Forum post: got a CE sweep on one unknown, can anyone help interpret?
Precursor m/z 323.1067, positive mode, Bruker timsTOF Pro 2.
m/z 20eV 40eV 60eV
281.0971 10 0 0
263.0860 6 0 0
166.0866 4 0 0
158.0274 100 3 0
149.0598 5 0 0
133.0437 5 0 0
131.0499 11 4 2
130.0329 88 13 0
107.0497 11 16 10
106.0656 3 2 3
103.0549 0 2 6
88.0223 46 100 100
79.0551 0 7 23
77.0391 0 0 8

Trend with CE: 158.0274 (C6H8NO2S+) dominant early, 88.0223 (C3H6NS+) dominant late.
adduct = [M+H]+
fragments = 158.0274 C6H8NO2S+; 131.0499 C9H7O+; 130.0329 C5H8NOS+; 88.0223 C3H6NS+; 79.0551 C6H7+
formula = C15H18N2O4S
smiles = CC(=O)N1CSCC1C(=O)NC(CC(=O)O)c1ccccc1
